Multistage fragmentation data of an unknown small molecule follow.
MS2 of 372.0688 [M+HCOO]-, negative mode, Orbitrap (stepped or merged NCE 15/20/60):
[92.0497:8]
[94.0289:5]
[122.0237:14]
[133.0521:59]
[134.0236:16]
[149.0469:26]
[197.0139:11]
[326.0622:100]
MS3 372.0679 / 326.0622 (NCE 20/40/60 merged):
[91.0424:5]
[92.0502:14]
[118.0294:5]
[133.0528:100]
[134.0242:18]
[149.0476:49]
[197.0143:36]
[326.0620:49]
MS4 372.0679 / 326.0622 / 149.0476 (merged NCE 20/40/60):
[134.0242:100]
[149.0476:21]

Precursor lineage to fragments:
C14H18N3O5S2-, minus CH2O2 gives C13H16N3O3S2-
{"formula": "C13H17N3O3S2", "smiles": "O=S(=O)(c1ccc(NC(C)=O)cc1)N1CCN=C1SCC"}
